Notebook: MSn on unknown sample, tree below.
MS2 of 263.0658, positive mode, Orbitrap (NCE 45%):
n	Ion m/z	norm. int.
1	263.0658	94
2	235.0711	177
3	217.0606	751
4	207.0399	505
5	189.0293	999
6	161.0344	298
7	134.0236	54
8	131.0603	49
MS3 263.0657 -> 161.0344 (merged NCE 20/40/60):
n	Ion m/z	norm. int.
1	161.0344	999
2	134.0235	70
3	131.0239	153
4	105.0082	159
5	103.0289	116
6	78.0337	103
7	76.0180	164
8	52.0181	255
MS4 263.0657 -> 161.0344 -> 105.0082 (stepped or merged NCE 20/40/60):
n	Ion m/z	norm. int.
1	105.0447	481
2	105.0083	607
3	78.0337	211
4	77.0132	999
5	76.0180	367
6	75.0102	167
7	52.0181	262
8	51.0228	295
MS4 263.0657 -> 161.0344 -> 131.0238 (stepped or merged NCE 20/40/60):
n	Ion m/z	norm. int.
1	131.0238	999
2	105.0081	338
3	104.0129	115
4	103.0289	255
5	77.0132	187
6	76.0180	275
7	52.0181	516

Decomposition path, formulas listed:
C12H11N2O5+ -(C4H6O3)-> C8H5N2O2+ -(C3H4O)-> C5HN2O+
C12H11N2O5+ -(C4H6O3)-> C8H5N2O2+ -(CH2O)-> C7H3N2O+
Question: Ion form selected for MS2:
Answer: [M+H]+
Question: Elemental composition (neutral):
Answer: C12H10N2O5
Question: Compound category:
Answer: Organoheterocyclic compounds > Diazanaphthalenes > Benzodiazines
Question: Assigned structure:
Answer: CCn1nc(C(=O)O)c(=O)c2cc3c(cc21)OCO3
Question: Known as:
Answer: cinoxacin
